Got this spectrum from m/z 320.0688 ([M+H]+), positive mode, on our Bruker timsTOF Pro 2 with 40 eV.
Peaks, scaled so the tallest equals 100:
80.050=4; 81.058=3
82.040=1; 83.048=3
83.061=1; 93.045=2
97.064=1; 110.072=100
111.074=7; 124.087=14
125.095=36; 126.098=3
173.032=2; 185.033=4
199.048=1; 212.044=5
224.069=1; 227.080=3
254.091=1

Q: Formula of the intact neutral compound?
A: C12H12F3N3O2S
Q: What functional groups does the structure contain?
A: aniline nitrogen, sulfonamide, benzene ring, pyrazole, aryl fluoride
Q: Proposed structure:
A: CC(C)c1cc(NS(=O)(=O)c2cc(F)c(F)c(F)c2)[nH]n1
